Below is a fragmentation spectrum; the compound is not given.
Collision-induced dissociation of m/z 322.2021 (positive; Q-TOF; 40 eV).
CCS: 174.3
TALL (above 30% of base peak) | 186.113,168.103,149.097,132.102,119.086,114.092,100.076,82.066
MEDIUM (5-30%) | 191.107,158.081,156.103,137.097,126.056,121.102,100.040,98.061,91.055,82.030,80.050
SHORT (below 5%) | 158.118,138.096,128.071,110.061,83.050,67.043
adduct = [M+H]+
formula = C18H27NO4
groups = amide; alcohol; methoxy; benzene ring; pyrrolidine
smiles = OCC1CC(OC)CN1C(=O)CCOc1cc(C)cc(C)c1C
